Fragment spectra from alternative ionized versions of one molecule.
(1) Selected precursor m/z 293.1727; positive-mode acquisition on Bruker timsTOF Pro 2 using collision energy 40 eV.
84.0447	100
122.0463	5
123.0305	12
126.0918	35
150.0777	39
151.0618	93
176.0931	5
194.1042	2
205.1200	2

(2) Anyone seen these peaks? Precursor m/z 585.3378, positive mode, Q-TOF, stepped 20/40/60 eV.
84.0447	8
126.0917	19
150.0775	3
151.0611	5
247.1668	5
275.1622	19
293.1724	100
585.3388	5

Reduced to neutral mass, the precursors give 292.1654 from 293.1727 as [M+H]+; 292.1653 from 585.3378 as [2M+H]+.
FORMULA: C13H20N6O2
FRAGMENTS: from the [M+H]+ precursor, 151.0618 C6H7N4O+, 150.0777 C6H8N5+, 126.0918 C7H12NO+, 123.0305 C4H3N4O+, 84.0447 C4H6NO+
SMILES: CC(C)N1CCC(NC(=O)c2nc3n(n2)CCCN3)C1=O
